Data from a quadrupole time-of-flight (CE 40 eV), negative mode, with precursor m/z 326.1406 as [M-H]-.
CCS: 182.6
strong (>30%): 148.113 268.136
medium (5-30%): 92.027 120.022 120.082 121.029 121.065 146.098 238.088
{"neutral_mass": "327.1471", "precursor_ion": "C19H20NO4-", "fragments": "268.136 C17H18NO2-, 238.088 C15H12NO2-, 148.113 C10H14N-, 146.098 C10H12N-, 121.029 C7H5O2-, 120.082 C8H10N-, 120.022 C7H4O2-, 92.027 C6H4O-", "formula": "C19H21NO4", "rdbe": "10", "groups": "carboxylic acid, amide, benzene ring", "smiles": "c1cc(OCC(=O)O)ccc1C(=O)N(CC)c1cc(C)cc(C)c1"}
